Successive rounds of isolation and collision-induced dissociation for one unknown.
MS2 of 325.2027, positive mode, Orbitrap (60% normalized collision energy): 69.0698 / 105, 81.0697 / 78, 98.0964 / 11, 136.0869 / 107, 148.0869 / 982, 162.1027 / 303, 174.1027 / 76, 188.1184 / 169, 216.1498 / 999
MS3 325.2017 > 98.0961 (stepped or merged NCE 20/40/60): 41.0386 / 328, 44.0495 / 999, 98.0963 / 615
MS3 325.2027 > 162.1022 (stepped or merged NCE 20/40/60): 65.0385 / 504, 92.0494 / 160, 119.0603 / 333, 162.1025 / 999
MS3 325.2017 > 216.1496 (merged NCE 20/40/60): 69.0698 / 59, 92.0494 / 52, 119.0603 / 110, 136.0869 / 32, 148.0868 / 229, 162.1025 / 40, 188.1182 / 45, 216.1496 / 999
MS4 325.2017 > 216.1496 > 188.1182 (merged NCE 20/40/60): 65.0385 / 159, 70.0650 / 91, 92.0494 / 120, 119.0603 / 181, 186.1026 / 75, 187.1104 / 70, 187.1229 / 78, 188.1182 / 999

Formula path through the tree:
C19H25N4O+ -(C13H13N3O)-> C6H12N+
C19H25N4O+ -(C10H13NO)-> C9H12N3+
C19H25N4O+ -(C6H7NO)-> C13H18N3+ -(C2H4)-> C11H14N3+
1. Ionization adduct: [M+H]+
2. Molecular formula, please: C19H24N4O
3. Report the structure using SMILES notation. Cc1cccnc1OCC1CCN(c2ncnc3c2CCC3)CC1
